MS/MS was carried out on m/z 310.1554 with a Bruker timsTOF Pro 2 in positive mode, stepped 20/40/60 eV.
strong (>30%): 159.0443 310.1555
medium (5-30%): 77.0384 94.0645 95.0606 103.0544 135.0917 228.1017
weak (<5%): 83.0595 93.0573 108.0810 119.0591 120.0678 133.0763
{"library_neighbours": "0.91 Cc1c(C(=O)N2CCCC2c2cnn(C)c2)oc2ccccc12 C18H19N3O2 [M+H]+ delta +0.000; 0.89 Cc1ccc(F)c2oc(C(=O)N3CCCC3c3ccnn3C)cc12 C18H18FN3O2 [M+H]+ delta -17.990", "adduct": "[M+H]+", "formula": "C18H19N3O2", "fragments": "228.1017 C14H14NO2+; 159.0443 C10H7O2+; 135.0917 C8H11N2+; 103.0544 C8H7+; 95.0606 C5H7N2+", "smiles": "Cc1ccc2oc(C(=O)N3CCCC3c3cnn(C)c3)cc2c1"}
